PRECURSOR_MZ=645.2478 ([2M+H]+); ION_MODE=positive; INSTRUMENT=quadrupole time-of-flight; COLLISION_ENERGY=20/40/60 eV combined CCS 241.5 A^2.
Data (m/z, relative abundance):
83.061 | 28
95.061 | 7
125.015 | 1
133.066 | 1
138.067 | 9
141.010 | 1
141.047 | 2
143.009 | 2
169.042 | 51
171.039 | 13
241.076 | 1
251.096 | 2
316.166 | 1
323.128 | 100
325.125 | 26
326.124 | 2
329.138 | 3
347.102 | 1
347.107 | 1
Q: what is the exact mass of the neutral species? 322.1197. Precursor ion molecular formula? C30H39Cl2N8O4+. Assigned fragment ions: 169.042 C9H10ClO+, 138.067 C6H8N3O+, 95.061 C5H7N2+, 83.061 C4H7N2+. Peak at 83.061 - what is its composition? C4H7N2+. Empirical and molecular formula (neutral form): C15H19ClN4O2. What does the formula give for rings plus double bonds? 8. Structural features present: urea, benzene ring, pyrazole, aryl chloride. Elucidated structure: CCOc1cc(Cl)ccc1CNC(=O)NCc1cnn(C)c1.
